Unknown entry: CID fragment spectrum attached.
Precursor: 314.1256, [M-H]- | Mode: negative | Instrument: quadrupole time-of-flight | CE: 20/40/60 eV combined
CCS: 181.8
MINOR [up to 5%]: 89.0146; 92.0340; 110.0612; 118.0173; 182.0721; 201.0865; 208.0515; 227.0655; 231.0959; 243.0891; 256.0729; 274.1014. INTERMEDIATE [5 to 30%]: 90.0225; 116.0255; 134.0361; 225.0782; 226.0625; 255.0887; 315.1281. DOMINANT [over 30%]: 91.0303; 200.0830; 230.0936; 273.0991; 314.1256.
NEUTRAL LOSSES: C2H3N (acetonitrile) to 273.0991
FORMULA: C15H17N5O3
SMILES: Cc1noc(C(NC(=O)c2ccc(C#N)[nH]2)C2CCOCC2)n1
